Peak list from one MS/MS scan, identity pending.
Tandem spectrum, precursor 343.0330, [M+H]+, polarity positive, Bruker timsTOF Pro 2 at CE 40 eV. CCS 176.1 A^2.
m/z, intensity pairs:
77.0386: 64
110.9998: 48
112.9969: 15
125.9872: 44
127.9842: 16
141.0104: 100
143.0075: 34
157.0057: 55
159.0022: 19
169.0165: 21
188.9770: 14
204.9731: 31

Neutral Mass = 342.0253
Fragments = 188.9770 C7H6ClO2S+, 110.9998 C6H4Cl+, 77.0386 C6H5+
Formula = C11H13ClF2N2O4S
Rdbe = 5
Smiles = COc1ccc(S(=O)(=O)NCC(=O)NCC(F)F)cc1Cl
